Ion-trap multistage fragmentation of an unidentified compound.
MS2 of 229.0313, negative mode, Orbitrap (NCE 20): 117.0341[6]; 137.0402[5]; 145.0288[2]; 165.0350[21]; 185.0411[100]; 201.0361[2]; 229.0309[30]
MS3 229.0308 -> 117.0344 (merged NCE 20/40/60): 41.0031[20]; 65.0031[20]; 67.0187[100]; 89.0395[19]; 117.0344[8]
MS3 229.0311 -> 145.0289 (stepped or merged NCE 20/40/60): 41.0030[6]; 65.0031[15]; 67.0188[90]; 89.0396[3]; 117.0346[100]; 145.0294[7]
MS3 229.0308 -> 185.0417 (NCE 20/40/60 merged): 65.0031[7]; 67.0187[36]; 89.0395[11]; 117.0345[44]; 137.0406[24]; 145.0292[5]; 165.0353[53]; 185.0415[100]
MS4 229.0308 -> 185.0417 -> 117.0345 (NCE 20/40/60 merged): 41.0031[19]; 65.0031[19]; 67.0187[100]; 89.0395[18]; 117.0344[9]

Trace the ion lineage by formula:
C10H7F2O4- -(C2H2F2O3)-> C8H5O-
C10H7F2O4- -(CH2F2O2)-> C9H5O2-
C10H7F2O4- -(CO2)-> C9H7F2O2- -(CH2F2O)-> C8H5O-
Which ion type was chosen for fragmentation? [M-H]-. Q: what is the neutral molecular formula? C10H8F2O4. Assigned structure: O=C(O)C1Cc2ccc(OC(F)F)cc2O1.
